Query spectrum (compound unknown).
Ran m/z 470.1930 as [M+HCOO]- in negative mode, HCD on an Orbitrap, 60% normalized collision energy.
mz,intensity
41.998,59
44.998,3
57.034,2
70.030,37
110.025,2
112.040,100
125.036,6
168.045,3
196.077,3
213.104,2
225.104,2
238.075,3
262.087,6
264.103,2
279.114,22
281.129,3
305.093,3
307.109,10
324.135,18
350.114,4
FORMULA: C23H27N3O5
SMILES: CC(C)(C)OC(=O)NCCCC#Cc1cccc2c1CN(C1CCC(=O)NC1=O)C2=O
